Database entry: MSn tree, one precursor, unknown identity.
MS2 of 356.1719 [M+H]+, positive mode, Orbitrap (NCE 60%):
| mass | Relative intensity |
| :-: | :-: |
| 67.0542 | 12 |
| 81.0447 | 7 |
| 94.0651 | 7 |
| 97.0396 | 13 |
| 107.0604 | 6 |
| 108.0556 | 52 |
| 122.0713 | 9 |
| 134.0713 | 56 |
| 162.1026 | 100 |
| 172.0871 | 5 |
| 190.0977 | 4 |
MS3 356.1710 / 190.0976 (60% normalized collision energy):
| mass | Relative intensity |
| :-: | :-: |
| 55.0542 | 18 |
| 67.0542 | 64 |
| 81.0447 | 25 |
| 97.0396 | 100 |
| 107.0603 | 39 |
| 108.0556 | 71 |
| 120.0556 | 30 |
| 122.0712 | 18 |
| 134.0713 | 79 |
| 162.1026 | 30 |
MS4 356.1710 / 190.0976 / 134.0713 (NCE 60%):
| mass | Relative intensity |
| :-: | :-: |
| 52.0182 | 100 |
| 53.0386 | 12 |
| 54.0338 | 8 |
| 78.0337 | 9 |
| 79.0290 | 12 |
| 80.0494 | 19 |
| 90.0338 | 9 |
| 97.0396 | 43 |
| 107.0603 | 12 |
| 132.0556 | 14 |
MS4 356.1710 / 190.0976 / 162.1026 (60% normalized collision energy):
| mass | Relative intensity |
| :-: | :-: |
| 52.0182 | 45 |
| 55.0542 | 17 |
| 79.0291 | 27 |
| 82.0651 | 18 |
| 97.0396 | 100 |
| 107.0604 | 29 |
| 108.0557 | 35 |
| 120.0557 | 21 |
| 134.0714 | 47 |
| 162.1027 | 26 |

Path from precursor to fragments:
C18H22N5O3+, minus C8H10N2O2 gives C10H12N3O+, minus C3H4O gives C7H8N3+
C18H22N5O3+, minus C8H10N2O2 gives C10H12N3O+, minus CO gives C9H12N3+
What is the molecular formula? C18H21N5O3. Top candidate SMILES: N(C(=O)C1CCCN(c2cnccn2)C1)c1ccc(NC(=O)OC)cc1.
